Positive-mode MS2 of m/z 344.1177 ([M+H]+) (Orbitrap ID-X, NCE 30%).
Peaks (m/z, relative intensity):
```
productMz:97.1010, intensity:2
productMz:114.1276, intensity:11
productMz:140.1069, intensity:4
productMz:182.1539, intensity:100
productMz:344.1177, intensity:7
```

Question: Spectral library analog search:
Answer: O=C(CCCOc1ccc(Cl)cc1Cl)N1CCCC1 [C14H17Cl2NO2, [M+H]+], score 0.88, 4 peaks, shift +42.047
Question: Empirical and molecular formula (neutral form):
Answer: C17H23Cl2NO2
Question: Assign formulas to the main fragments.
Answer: 182.1539 C11H20NO+; 140.1069 C8H14NO+; 114.1276 C7H16N+
Question: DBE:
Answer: 6
Question: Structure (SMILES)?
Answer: c1(OCCCC(=O)N2CC(C)CC(C)C2)ccc(Cl)cc1Cl
